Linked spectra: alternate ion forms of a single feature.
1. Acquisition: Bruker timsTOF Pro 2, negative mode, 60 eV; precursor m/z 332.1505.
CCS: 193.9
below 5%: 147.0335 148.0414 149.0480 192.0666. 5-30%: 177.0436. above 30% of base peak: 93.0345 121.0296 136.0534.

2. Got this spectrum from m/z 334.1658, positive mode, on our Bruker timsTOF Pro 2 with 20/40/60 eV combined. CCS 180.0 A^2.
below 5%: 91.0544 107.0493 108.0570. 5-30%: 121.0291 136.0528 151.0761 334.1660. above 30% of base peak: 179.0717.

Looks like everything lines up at 333.1578 from 332.1505 as [M-H]-, 333.1585 from 334.1658 as [M+H]+ neutral.
Question: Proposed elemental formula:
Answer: C18H23NO5
Question: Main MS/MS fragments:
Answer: from the [M+H]+ precursor, 179.0717 C10H11O3+, 151.0761 C9H11O2+, 136.0528 C8H8O2+, 121.0291 C7H5O2+
Question: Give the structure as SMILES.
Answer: COc1cc(C)c(C(=O)N2CC3CCCC3(C(=O)O)C2)cc1OC
